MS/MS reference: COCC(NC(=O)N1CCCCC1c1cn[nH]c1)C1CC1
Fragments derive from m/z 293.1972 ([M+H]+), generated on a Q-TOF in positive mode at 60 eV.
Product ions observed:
150.103:0.043,135.093:0.037,133.076:0.087,121.077:0.050,119.061:0.095,118.053:0.036,
108.081:0.055,107.061:0.382,106.066:0.064,95.061:0.050,94.066:0.041,93.058:0.124,
93.045:0.036,91.055:0.065,84.081:0.386,82.065:0.033,81.045:1.000,80.050:0.562,
79.055:0.043,77.039:0.043
CCS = 167.7
